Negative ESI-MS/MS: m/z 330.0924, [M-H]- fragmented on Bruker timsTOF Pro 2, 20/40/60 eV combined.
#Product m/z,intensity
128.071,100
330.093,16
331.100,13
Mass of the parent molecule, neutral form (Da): 331.0991. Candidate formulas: C16H17N3O3S (+1.9 ppm), C9H17F3N5O3P (-7.4 ppm), C10H17ClF3N5O2 (-7.9 ppm); 68 CHNOPSFCl formulas within 10 ppm. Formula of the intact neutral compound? C16H17N3O3S. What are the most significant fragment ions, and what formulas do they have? 128.071 C6H10NO2-. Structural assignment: O=C(O)C1CCN(C(=O)Cc2csc(-c3cccnc3)n2)CC1. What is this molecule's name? 1-{2-[2-(pyridin-3-yl)-1,3-thiazol-4-yl]acetyl}piperidine-4-carboxylic acid.
